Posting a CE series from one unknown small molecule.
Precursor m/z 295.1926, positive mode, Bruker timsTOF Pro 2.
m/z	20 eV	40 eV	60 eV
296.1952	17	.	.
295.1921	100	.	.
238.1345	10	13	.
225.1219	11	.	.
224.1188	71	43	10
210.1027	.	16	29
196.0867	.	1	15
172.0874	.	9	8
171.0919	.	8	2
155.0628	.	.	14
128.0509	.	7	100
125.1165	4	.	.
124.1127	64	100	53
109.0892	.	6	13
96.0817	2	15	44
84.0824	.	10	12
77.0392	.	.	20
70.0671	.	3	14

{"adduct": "[M+H]+", "formula": "C18H22N4", "smiles": "c1ccc(-c2cc(NC3CCN(C4CC4)CC3)ncn2)cc1", "name": "N-(1-cyclopropylpiperidin-4-yl)-6-phenylpyrimidin-4-amine"}
